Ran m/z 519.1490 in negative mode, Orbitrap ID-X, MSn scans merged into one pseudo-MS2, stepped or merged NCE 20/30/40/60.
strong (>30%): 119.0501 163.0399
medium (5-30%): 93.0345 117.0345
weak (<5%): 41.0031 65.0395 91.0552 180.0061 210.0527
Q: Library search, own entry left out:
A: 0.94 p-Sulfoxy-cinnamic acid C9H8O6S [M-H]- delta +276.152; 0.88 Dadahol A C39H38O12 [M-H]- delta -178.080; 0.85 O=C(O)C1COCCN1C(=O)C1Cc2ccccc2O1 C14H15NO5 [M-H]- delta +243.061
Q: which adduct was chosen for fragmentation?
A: [M-H]-
Q: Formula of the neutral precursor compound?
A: C25H28O12
Q: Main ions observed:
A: 163.0399 C9H7O3-; 119.0501 C8H7O-; 93.0345 C6H5O-
Q: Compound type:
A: Tannins / Hydrolyzable tannins
Q: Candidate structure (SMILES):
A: COc1cc(C(=O)OCC2OC(Oc3ccccc3C=CC(=O)O)C(O)C(O)C2O)cc(OC)c1OC
